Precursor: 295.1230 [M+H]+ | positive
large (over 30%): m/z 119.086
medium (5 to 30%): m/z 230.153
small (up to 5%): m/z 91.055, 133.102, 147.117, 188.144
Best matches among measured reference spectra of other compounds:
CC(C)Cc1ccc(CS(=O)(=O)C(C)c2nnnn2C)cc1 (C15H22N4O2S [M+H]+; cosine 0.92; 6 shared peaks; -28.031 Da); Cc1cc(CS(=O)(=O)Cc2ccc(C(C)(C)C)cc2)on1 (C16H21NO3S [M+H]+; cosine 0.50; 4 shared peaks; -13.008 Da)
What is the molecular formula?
C13H18N4O2S
Which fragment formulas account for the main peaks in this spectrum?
119.086 C9H11+
Known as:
5-{1-[(3,4-dimethylphenyl)methanesulfonyl]ethyl}-1-methyl-1H-1,2,3,4-tetrazole
In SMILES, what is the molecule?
Cc1ccc(CS(=O)(=O)C(C)c2nnnn2C)cc1C
Instrument:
Bruker timsTOF Pro 2
Collision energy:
20 eV
CCS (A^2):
159.0
